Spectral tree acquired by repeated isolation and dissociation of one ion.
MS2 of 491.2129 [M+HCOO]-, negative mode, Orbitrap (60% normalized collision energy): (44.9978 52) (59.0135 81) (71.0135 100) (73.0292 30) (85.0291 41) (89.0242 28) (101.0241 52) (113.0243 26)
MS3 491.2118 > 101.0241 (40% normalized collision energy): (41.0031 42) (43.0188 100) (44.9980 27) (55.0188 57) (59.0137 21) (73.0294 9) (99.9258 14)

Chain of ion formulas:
C22H35O12- -(C18H30O9)-> C4H5O3-
1. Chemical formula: C21H34O10
2. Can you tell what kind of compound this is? Terpene glycosides
3. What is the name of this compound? [(1S,5R)-6,6-Dimethylbicyclo[3.1.1]hept-2-en-2-yl]methyl 6-O-alpha-L-arabinopyranosyl-beta-D-glucopyranoside
4. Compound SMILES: CC1(C)C2CC=C(COC3OC(COC4OCC(O)C(O)C4O)C(O)C(O)C3O)C1C2
